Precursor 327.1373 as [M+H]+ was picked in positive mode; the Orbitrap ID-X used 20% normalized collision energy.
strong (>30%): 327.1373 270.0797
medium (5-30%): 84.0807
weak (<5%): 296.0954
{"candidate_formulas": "C18H19ClN4 (+0.6 ppm), C16H15FN6O (+2.7 ppm), C12H23FN2O5S (-3.5 ppm), C8H19F5N6S (-3.6 ppm), C10H17F3N6O3 (-4.3 ppm); 26 CHNOPSFCl formulas within 5 ppm", "formula": "C18H19ClN4", "class": "Organoheterocyclic compounds > Benzodiazepines > Dibenzodiazepines", "smiles": "CN1CCN(C2=Nc3cc(Cl)ccc3Nc3ccccc32)CC1", "name": "clozapine"}
